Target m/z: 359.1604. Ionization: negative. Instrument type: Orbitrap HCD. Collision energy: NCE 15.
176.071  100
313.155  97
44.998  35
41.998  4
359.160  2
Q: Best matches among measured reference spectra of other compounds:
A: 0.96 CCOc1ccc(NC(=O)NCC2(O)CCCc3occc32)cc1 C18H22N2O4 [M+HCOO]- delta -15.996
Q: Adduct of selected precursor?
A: [M+HCOO]-
Q: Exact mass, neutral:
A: 314.1630
Q: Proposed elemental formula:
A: C18H22N2O3
Q: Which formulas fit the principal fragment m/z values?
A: 313.155 C18H21N2O3-; 41.998 CNO-
Q: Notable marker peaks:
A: 41.998 = cyanate
Q: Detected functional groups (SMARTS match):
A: alcohol; urea; benzene ring
Q: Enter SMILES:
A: CCOc1ccc(NC(=O)NCC(C)(O)c2ccccc2)cc1
